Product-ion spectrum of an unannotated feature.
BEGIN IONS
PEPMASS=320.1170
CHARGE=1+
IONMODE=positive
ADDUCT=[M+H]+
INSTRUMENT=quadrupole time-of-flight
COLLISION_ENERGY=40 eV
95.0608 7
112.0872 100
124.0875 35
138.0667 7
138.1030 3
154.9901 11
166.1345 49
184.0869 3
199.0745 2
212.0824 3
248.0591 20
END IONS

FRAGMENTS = 248.0591 C12H11ClN3O+, 154.9901 C7H4ClO2+, 138.0667 C6H8N3O+, 112.0872 C5H10N3+, 95.0608 C5H7N2+
FORMULA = C16H18ClN3O2
RDBE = 9
GROUPS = amide, benzene ring, pyrazole, aryl chloride
SMILES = Cc1n[nH]c(NC(=O)c2c(Cl)cccc2OCC2CC2)c1C
